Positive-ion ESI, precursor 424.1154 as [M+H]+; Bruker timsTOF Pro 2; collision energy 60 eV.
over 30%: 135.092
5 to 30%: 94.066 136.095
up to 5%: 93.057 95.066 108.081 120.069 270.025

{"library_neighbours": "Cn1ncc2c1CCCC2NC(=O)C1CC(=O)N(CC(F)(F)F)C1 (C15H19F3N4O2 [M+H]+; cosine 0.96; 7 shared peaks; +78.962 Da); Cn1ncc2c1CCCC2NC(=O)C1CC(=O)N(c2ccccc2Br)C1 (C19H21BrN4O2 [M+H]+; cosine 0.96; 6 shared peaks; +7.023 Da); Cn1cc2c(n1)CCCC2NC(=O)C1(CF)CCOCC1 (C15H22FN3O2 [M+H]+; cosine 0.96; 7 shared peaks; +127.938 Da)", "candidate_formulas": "C19H17ClF3N5O (+1.8 ppm), C11H15F6N7O4 (-2.0 ppm), C16H21ClF3N5OS (-6.2 ppm), C12H23ClN9O2PS (-9.5 ppm); 213 CHNOPSFCl formulas within 10 ppm", "formula": "C19H17ClF3N5O", "fragments": "270.025 C11H7ClF2N3O+; 135.092 C8H11N2+; 94.066 C6H8N+", "smiles": "Cn1ncc2c1CCCC2Nc1cnn(-c2cccc(C(F)(F)F)c2)c(=O)c1Cl"}
